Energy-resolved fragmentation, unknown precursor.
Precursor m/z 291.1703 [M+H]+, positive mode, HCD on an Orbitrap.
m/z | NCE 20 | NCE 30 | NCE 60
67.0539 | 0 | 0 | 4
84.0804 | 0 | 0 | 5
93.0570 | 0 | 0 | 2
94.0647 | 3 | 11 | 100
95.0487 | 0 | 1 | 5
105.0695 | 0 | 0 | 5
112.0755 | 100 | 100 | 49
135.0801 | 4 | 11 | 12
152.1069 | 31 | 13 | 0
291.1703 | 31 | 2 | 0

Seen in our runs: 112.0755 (C6H10NO+) tops the low-energy scan, 94.0647 (C6H8N+) tops the high-energy scan.
1. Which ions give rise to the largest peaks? 152.1069 C9H14NO+, 135.0801 C9H11O+, 112.0755 C6H10NO+, 94.0647 C6H8N+
2. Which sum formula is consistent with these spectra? C16H22N2O3
3. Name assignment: rac-(3aR,5R,6aR)-N-[2-(3-methoxyphenyl)ethyl]-hexahydro-2H-furo[3,2-b]pyrrole-5-carboxamide
4. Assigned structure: COc1cccc(CCNC(=O)C2CC3OCCC3N2)c1
